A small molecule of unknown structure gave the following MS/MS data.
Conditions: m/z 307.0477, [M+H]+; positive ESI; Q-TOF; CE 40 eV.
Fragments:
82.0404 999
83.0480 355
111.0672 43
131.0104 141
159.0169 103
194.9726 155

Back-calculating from [M+H]+, 307.0477 - 1.0073 yields a neutral mass of 306.0404 Da.
Of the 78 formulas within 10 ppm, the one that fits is C10H9F3N4O2S (+1.9 ppm, RDBE 7).
Major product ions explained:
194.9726 C6H2F3O2S+, loss of C4H8N4
131.0104 C6H2F3+, loss of C4H8N4O2S
82.0404 C3H4N3+, loss of C7H6F3NO2S
Give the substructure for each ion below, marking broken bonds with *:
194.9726 *S(=O)(=O)c1cc(F)c(F)c(F)c1
131.0104 *c1cc(F)c(F)c(F)c1
82.0404 *Cc1nnc[nH]1
Our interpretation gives 3,4,5-trifluoro-N-methyl-N-[(4H-1,2,4-triazol-3-yl)methyl]benzene-1-sulfonamide (C10H9F3N4O2S): CN(Cc1nnc[nH]1)S(=O)(=O)c1cc(F)c(F)c(F)c1
